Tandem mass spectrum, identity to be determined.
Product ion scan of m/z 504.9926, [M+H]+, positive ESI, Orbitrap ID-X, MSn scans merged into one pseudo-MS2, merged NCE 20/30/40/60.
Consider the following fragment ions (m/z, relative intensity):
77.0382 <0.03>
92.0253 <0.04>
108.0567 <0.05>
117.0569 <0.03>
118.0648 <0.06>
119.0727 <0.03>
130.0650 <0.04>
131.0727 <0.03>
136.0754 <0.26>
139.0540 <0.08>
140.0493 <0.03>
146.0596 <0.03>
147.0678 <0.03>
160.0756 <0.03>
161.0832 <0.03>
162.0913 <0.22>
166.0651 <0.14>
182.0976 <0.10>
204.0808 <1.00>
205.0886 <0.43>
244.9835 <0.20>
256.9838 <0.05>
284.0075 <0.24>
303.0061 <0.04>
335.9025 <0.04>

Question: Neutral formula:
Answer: C22H19Br2FN2O
Question: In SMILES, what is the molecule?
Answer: COc1cccc(NCC(F)Cn2c3ccc(Br)cc3c3cc(Br)ccc32)c1
Question: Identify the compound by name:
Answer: P7C3-A20
